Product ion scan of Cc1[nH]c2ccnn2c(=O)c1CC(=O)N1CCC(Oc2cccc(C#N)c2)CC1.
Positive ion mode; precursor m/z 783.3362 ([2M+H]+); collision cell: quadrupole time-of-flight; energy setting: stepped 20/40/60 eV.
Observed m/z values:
ions = [(162.0663, 478), (190.0617, 614), (203.1186, 486), (392.1716, 1000)]
CCS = 262.3
